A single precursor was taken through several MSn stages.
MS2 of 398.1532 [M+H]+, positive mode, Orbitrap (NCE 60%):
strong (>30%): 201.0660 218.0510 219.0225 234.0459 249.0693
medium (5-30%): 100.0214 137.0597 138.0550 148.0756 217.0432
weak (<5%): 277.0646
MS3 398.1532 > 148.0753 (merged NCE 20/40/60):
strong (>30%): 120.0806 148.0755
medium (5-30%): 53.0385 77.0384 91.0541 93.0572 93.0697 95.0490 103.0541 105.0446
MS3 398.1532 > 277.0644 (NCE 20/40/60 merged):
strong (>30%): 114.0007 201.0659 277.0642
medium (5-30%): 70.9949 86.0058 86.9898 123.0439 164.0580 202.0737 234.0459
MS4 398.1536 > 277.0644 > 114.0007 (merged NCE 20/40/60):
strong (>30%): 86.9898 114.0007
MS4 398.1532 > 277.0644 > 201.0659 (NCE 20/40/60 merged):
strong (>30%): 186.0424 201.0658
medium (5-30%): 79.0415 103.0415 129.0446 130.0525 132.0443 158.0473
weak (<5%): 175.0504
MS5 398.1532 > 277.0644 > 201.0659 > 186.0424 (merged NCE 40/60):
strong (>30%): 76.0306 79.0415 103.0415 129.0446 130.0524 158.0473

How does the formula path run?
C21H24N3O3S+ -(C12H14N2O2S)-> C9H10NO+
C21H24N3O3S+ -(C8H11N)-> C13H13N2O3S+
Formula	C21H23N3O3S
Smiles	COc1ccc(OC)c(Nc2nc(CC(=O)Nc3cccc(C)c3C)cs2)c1
